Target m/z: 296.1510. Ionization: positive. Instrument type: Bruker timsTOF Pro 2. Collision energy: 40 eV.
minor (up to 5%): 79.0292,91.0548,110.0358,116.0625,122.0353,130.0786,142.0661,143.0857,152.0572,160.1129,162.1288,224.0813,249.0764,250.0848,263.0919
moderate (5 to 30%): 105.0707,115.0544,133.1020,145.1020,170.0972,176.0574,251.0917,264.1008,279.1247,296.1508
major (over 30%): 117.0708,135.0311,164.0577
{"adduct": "[M+H]+", "formula": "C16H17N5O", "smiles": "CCc1ccc2c(c1)CN(c1nc(=O)c3cn[nH]c3[nH]1)CC2", "name": "6-(7-ethyl-1,2,3,4-tetrahydroisoquinolin-2-yl)-1H,4H,7H-pyrazolo[3,4-d]pyrimidin-4-one"}
